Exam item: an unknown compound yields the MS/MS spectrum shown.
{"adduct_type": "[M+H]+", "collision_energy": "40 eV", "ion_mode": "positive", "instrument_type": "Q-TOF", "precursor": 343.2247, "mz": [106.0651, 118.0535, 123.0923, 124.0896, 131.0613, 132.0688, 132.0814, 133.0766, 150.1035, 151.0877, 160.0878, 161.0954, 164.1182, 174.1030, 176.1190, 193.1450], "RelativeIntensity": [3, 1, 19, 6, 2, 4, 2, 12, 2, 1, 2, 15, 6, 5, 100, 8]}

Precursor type [M+H]+; M(neutral) = 343.2247 - 1.0073 = 342.2174 Da.
Q: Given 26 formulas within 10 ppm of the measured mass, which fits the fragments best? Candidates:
C15H27FN6O2 -1.5 ppm, 92%
C18H26N6O +1.8 ppm, 92%
C16H31N4O2P -3.0 ppm, 92%
C15H30N6OS -8.1 ppm, 87%
Tied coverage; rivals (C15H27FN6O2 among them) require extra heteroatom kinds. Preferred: C18H26N6O, +1.8 ppm, RDBE 9.
Top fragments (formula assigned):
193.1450 C10H17N4+, loss of C8H10N2O
176.1190 C10H14N3+, loss of C8H13N3O
174.1030 C10H12N3+, loss of C8H15N3O
164.1182 C9H14N3+, loss of C9H13N3O
133.0766 C8H9N2+, loss of C10H18N4O
132.0688 C8H8N2+, loss of C10H19N4O
123.0923 C7H11N2+, loss of C11H16N4O
These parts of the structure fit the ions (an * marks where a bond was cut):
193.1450 *N1CCCC1c1ccc(N(C)C)nn1
176.1190 *CCCC(*)c1ccc(N(C)C)nn1
174.1030 *CCCC(*)c1ccc(N(C)C)nn1
164.1182 *CCC(*)c1ccc(N(C)C)nn1
Annotation: Cc1nn(C)c(C)c1CC(=O)N1CCCC1c1ccc(N(C)C)nn1, C18H26N6O
